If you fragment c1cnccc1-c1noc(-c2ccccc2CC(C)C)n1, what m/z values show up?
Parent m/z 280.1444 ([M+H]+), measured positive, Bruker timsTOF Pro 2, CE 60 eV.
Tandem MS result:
# mz;Height;Annotation
66.034;4.2;
78.034;4.7;C5H4N+
79.042;37.0;C5H5N+
89.039;5.2;C7H5+
90.046;8.1;C7H6+
93.045;2.6;
105.045;46.8;
121.040;100.0;
128.062;2.9;
